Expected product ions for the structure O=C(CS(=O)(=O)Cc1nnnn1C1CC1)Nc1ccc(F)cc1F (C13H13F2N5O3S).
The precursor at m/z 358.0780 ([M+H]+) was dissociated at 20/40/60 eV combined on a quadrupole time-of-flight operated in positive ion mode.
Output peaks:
mz        RA        Ion
=============================
229.040   100
358.078   70        C13H14F2N5O3S+
130.047   63        C6H6F2N+
170.078   24
315.062   22
128.032   21
95.061    18
145.991   16
175.998   15
110.041   14        C6H5FN+
CCS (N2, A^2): 173.9
